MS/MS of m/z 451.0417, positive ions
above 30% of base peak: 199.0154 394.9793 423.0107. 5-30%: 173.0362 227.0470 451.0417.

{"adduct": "[M+H]+", "formula": "C19H20BrN2O4P", "fragments": "423.0107 C17H17BrN2O4P+, 394.9793 C15H13BrN2O4P+, 227.0470 C10H12O4P+", "smiles": "CCOP(=O)(Cc1ccc(C(=O)Nc2ccc(Br)cc2C#N)cc1)OCC", "name": "Ibrolipim", "instrument": "Orbitrap ID-X", "collision_energy": "NCE 20"}
